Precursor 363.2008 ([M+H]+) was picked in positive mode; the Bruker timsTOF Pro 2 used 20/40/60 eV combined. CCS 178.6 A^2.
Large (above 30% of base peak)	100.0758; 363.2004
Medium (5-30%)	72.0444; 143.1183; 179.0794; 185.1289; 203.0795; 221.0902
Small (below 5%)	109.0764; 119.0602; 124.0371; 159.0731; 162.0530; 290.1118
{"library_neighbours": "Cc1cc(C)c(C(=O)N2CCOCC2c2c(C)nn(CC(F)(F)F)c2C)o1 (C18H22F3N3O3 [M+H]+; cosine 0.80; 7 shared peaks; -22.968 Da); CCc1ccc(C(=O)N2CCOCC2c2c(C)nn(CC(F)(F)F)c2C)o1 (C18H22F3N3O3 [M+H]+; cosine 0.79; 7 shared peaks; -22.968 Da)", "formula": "C16H25F3N4O2", "fragments": "143.1183 C7H15N2O+; 100.0758 C5H10NO+; 72.0444 C3H6NO+", "diagnostic_ions": "100.0758 = methylene-morpholinium", "rdbe": "5", "smiles": "CCN(CC)C(=O)N1CCOCC1c1c(C)nn(CC(F)(F)F)c1C", "name": "3-[3,5-dimethyl-1-(2,2,2-trifluoroethyl)-1H-pyrazol-4-yl]-N,N-diethylmorpholine-4-carboxamide"}
